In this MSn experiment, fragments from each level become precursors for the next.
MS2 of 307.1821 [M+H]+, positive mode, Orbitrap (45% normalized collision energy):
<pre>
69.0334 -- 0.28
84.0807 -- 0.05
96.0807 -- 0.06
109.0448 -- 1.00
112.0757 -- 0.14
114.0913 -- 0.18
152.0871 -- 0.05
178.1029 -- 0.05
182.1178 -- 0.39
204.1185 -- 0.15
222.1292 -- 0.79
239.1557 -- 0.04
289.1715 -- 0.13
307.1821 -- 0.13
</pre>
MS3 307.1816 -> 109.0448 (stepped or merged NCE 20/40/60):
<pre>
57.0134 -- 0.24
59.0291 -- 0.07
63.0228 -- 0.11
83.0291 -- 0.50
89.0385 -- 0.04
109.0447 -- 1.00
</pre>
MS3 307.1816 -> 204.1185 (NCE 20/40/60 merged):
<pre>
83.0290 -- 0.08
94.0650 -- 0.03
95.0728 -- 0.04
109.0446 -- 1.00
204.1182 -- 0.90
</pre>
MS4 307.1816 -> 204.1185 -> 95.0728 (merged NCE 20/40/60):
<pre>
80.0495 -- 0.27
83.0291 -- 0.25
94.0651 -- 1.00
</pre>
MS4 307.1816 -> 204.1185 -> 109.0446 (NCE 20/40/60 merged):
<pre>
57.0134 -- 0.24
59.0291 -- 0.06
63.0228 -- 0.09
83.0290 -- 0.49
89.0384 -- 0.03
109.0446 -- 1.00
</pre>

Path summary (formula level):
C17H24FN2O2+ -(C10H18N2O2)-> C7H6F+
C17H24FN2O2+ -(C4H9NO2)-> C13H15FN+ -(C7H6F)-> C6H9N+
C17H24FN2O2+ -(C4H9NO2)-> C13H15FN+ -(C6H9N)-> C7H6F+
1. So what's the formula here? C17H23FN2O2
2. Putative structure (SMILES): O=C(NC1CN(Cc2cccc(F)c2)CCC1CO)C1CC1
